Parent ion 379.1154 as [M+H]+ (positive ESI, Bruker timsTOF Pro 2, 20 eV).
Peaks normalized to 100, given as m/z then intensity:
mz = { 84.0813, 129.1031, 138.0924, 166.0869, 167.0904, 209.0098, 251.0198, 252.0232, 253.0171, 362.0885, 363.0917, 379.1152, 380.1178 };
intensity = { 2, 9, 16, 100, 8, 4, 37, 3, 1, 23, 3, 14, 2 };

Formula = C15H18ClF3N4O2
Smiles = NC(=O)C1CCCCN1C(=O)CCNc1ncc(C(F)(F)F)cc1Cl
